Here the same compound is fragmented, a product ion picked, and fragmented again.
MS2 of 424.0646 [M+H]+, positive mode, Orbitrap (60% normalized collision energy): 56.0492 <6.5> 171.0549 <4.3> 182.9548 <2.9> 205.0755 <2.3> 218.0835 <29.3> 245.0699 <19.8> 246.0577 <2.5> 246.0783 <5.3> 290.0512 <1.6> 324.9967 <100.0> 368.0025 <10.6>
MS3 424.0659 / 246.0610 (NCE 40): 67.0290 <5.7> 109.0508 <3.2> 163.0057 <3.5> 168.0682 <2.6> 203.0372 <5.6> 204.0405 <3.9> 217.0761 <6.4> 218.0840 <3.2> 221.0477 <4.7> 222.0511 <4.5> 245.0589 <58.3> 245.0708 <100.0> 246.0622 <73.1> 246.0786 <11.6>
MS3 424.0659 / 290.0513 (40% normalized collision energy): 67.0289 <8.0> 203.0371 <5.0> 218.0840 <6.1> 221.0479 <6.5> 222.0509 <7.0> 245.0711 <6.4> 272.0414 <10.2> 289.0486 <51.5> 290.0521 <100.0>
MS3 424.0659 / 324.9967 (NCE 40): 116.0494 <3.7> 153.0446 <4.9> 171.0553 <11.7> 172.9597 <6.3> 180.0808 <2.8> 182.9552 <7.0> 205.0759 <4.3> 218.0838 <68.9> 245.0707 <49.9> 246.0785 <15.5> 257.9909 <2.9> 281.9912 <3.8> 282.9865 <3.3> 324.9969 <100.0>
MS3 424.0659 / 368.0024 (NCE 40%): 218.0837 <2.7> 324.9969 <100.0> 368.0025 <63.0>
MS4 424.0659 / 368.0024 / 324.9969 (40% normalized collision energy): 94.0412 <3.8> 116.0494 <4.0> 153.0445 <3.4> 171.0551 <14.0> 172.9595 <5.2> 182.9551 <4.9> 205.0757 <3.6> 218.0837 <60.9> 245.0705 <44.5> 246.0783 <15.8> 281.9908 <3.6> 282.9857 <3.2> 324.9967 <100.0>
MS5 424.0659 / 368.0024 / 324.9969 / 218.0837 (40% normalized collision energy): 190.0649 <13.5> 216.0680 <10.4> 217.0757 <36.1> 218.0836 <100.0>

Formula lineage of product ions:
C21H19BrN3O2+, minus C4H8 gives C17H11BrN3O2+, minus CHNO gives C16H10BrN2O+
Formula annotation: C21H18BrN3O2. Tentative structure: CCCCn1c(=O)nc2n(-c3cccc(Br)c3)c3ccccc3cc-2c1=O.
